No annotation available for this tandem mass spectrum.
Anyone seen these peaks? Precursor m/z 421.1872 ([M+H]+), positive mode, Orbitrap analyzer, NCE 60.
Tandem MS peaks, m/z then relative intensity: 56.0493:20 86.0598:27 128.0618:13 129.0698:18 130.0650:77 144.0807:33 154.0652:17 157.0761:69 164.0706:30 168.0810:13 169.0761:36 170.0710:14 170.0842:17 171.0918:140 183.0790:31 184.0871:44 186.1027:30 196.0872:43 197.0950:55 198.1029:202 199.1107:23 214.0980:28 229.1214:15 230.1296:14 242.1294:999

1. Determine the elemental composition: C23H24N4O4
2. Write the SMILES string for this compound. O=C(Cn1cc(-c2ccccc2)c(N2CCOCC2)n1)Nc1ccc2c(c1)OCCO2
